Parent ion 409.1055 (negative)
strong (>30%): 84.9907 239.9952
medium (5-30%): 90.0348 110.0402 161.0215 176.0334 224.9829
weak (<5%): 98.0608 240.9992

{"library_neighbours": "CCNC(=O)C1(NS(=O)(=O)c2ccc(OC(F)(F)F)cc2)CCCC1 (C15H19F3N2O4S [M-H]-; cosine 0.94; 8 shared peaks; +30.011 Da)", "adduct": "[M-H]-", "neutral_mass": "410.1123", "formula": "C16H21F3N2O5S", "smiles": "CC1CN(C(=O)CCNS(=O)(=O)c2ccc(OC(F)(F)F)cc2)CC(C)O1", "instrument": "Bruker timsTOF Pro 2", "collision_energy": "60 eV", "ccs": "190.4"}
